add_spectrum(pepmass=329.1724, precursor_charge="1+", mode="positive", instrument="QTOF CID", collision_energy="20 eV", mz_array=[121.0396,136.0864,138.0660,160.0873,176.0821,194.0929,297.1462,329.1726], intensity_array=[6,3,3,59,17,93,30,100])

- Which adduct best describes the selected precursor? [M+H]+
- Give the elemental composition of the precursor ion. C16H21N6O2+
- Can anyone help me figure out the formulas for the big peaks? 297.1462 C15H17N6O+; 194.0929 C9H12N3O2+; 160.0873 C9H10N3+
- Which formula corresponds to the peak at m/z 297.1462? C15H17N6O+
- Molecular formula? C16H20N6O2
- Double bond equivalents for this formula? 10
- SMILES: COC1CC(c2nc(C3CC3)n[nH]2)N(C(=O)c2cnc(C)cn2)C1
